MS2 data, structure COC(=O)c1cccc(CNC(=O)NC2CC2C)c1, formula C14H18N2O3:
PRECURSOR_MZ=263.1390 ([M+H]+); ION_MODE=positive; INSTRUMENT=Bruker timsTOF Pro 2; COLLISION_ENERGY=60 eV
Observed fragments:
Strong, over 30%: 91.0543,89.0379
Medium, 5 to 30%: 90.0475,119.0487,77.0370,65.0384,115.0548,78.0453
